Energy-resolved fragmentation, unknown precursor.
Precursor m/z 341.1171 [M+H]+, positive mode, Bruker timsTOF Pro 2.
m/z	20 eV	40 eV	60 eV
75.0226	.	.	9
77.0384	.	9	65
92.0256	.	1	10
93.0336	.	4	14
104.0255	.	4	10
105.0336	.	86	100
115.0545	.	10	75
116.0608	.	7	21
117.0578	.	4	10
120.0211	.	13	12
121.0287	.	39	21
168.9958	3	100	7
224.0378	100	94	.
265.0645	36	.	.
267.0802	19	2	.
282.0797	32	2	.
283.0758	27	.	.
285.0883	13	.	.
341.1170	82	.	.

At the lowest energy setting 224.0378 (C10H10NO3S+) is the base peak; at the highest, 105.0336 (C7H5O+) is.
- Determine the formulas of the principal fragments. 283.0758 C12H15N2O4S+, 282.0797 C13H16NO4S+, 267.0802 C12H15N2O3S+, 265.0645 C12H13N2O3S+, 224.0378 C10H10NO3S+, 168.9958 C7H5O3S+, 117.0578 C8H7N+, 105.0336 C7H5O+
- From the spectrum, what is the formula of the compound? C15H20N2O5S
- Translate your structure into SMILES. C=CCNS(=O)(=O)c1cccc(C(=O)NCC2OCCCO2)c1
